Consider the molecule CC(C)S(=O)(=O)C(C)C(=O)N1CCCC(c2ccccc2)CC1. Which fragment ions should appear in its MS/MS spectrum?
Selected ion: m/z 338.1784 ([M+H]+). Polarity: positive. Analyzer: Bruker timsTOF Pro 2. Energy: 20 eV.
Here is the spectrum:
INTENSE (> 30 %): [231.162 [C15H21NO+] / 232.170 [C15H22NO+] / 338.179 [C18H28NO3S+]]
MODERATE (5–30 %): [202.123 [C13H16NO+] / 230.155 [C15H20NO+]]
FAINT (≤ 5 %): [216.139 [C14H18NO+] / 278.121 [C15H20NO2S+] / 296.131 [C15H22NO3S+]]
Collision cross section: 178.2
